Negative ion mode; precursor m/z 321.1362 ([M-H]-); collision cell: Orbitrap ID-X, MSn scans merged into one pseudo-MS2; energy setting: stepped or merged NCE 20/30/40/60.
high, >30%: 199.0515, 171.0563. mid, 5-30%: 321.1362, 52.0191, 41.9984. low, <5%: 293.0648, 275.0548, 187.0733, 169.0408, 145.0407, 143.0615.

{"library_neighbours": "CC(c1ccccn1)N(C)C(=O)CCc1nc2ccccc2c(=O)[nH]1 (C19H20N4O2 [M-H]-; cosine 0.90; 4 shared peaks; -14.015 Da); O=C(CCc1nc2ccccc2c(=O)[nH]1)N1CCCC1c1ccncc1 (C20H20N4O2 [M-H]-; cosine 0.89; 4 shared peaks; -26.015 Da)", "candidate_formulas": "C12H23ClF4N2O (-0.1 ppm), C9H20FN8O2P (+1.2 ppm), C18H18N4O2 (+1.6 ppm); 21 CHNOPSFCl formulas within 5 ppm", "formula": "C18H18N4O2", "fragments": "199.0515 C11H7N2O2-, 171.0563 C10H7N2O-, 145.0407 C8H5N2O-, 52.0191 C3H2N-, 41.9984 CNO-", "smiles": "O=C(CCc1nc2ccccc2c(=O)[nH]1)N(C)Cc1ccccn1"}
